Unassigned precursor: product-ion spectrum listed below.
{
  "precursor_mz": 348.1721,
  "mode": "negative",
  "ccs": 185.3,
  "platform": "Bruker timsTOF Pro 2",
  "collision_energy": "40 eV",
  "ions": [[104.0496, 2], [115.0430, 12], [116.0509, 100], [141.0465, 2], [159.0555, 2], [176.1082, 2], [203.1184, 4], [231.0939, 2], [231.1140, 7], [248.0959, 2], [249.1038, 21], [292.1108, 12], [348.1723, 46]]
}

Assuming [M-H]-, subtracting the adduct gives 348.1721 + 1.0073 = 349.1794 Da for the neutral.
Of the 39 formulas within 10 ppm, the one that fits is C21H23N3O2 (+1.0 ppm, RDBE 12).
Which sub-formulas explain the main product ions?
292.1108 C17H14N3O2-, loss of butene (C4H8)
249.1038 C16H13N2O-, loss of C5H9NO
231.1140 C13H15N2O2-, loss of C8H7N
203.1184 C12H15N2O-, loss of C9H7NO
116.0509 C8H6N-, loss of C13H16N2O2
115.0430 C8H5N-, loss of C13H17N2O2
For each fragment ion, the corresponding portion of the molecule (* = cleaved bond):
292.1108 *NC(=O)c1cccc(CNC(=O)c2ccc3[nH]ccc3c2)c1
249.1038 *c1cccc(CNC(=O)c2ccc3[nH]ccc3c2)c1
231.1140 *C(=O)NCc1cccc(C(=O)NC(C)(C)C)c1
203.1184 *NCc1cccc(C(=O)NC(C)(C)C)c1
Solution: N-{[3-(tert-butylcarbamoyl)phenyl]methyl}-1H-indole-5-carboxamide (C21H23N3O2), SMILES CC(C)(C)NC(=O)c1cccc(CNC(=O)c2ccc3[nH]ccc3c2)c1.
